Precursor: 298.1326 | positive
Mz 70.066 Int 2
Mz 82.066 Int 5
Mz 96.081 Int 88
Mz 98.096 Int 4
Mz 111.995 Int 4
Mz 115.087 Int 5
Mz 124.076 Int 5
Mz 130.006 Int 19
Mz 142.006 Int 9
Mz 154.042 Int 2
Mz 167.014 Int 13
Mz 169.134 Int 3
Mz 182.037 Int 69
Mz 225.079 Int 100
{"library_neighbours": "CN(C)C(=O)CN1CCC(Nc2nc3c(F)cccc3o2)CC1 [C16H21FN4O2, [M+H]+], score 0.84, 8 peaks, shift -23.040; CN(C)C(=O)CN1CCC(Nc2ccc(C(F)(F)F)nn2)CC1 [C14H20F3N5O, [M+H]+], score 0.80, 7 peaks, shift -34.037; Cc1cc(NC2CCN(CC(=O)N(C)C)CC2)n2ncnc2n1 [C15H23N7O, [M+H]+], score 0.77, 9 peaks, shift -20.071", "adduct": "[M+H]+", "neutral_mass": "297.1244", "formula": "C14H20ClN3O2", "precursor_ion": "C14H21ClN3O2+", "rdbe": "6", "smiles": "CN(C)C(=O)CN1CCC(Oc2cncc(Cl)c2)CC1", "instrument": "Bruker timsTOF Pro 2", "collision_energy": "40 eV", "ccs": "176.9"}
